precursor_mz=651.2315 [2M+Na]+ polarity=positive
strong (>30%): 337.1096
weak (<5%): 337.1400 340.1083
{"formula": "C16H18N4OS", "precursor_ion": "C32H36N8NaO2S2+", "fragments": "337.1096 C16H18N4NaOS+", "instrument": "Bruker timsTOF Pro 2", "collision_energy": "20/40/60 eV combined", "ccs": "232.6"}
